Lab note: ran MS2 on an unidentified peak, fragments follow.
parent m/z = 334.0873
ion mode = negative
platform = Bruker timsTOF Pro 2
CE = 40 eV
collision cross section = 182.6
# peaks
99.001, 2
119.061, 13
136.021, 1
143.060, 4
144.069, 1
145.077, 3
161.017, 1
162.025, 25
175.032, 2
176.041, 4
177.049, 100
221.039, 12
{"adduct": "[M-H]-", "precursor_ion": "C15H16N3O4S-", "formula": "C15H17N3O4S", "groups": "carboxylic acid, amide, morpholine, thiazole", "smiles": "Cc1cc(C(=O)N2CCOCC2C(=O)O)c(C)n1-c1nccs1", "name": "4-[2,5-dimethyl-1-(1,3-thiazol-2-yl)-1H-pyrrole-3-carbonyl]morpholine-3-carboxylic acid"}
